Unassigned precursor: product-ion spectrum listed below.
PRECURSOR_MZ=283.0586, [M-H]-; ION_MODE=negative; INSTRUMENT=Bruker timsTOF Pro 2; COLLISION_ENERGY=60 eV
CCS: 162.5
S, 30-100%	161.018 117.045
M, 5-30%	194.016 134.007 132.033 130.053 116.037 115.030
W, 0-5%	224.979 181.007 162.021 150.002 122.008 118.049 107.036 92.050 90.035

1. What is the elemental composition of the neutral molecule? C12H16N2O2S2
2. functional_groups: sulfonamide; thioether; benzene ring
3. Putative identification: 3-[(tert-butylsulfanyl)methyl]-2H-1lambda6,2,4-benzothiadiazine-1,1-dione
4. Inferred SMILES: CC(C)(C)SCC1=Nc2ccccc2S(=O)(=O)N1
